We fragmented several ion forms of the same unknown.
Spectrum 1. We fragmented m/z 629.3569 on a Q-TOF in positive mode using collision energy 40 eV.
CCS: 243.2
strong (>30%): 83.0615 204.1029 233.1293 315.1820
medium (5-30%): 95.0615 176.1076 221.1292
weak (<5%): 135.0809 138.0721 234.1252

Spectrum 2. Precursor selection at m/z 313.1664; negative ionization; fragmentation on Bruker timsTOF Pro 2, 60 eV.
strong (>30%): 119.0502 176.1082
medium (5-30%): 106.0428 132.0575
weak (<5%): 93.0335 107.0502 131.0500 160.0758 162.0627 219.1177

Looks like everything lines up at 314.1748 from 629.3569 as [2M+H]+; 314.1737 from 313.1664 as [M-H]- neutral.
1. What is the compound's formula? C17H22N4O2
2. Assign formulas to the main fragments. from the [2M+H]+ precursor, 315.1820 C17H23N4O2+, 233.1293 C13H17N2O2+, 221.1292 C12H17N2O2+, 204.1029 C12H14NO2+, 83.0615 C4H7N2+
3. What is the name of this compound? 4-(4-hydroxyphenyl)-N-[(3-methyl-1H-pyrazol-4-yl)methyl]piperidine-1-carboxamide
4. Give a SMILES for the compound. Cc1n[nH]cc1CNC(=O)N1CCC(c2ccc(O)cc2)CC1
